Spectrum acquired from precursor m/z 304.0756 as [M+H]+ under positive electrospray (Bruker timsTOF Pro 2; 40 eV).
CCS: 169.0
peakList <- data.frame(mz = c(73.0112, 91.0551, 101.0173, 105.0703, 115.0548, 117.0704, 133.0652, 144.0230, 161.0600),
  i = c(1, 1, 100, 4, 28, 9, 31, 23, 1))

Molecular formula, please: C14H13N3O3S
SMILES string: n1nc(C)c(C(=O)NC2CC(C(=O)O)c3ccccc32)s1
